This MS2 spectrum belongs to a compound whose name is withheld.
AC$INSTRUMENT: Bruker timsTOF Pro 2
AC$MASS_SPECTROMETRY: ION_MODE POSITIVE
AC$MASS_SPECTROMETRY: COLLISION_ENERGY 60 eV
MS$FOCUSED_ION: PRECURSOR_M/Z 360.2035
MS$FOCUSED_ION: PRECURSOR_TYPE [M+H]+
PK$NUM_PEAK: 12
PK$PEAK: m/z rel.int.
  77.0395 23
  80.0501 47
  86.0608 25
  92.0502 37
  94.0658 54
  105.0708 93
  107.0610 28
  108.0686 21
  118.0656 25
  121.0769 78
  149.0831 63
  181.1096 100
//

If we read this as [M+H]+, the neutral should be 360.2035 - 1.0073 = 359.1962 Da.
Neutral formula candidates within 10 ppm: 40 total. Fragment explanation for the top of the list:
C18H25N5O3 +1.3 ppm, 100%
C15H26FN5O4 -1.8 ppm, 100%
C13H26ClN9O +3.7 ppm, 100%
C12H26N9O2P +4.2 ppm, 100%
Rather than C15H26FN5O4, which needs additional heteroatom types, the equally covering C18H25N5O3 is selected (+1.3 ppm, RDBE 9).
Sub-formulas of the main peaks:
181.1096 C8H13N4O+, loss of C10H13NO2
149.0831 C7H9N4+, loss of C11H17NO3
121.0769 C7H9N2+, loss of C11H17N3O3
105.0708 C8H9+, loss of C10H17N5O3
94.0658 C6H8N+, loss of C12H18N4O3
Formula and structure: C18H25N5O3; COCc1ccccc1CNC(=O)CN1CC(OC)C(c2c[nH]nn2)C1
